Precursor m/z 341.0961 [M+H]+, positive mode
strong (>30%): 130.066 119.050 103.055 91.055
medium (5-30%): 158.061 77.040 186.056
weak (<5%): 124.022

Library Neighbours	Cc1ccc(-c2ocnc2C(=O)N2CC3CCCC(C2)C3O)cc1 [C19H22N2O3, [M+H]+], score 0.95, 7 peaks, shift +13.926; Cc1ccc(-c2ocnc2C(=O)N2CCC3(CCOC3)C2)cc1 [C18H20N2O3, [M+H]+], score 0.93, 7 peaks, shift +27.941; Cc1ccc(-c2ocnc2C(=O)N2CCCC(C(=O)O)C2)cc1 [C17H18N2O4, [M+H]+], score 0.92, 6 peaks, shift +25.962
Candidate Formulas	C10H18ClFN6O2S (+1.1 ppm), C18H16N2O3S (+1.9 ppm), C12H19Cl2FN4O2 (+5.6 ppm), C11H21N2O6PS (+8.9 ppm); 96 CHNOPSFCl formulas within 10 ppm
Formula	C18H16N2O3S
Fragments	186.056 C11H8NO2+, 158.061 C10H8NO+, 130.066 C9H8N+, 91.055 C7H7+, 77.040 C6H5+
Rdbe	12
Smiles	Cc1ccc(-c2ocnc2C(=O)Nc2ccc(S(C)=O)cc2)cc1
Instrument	Bruker timsTOF Pro 2
Collision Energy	60 eV
Ccs	189.7
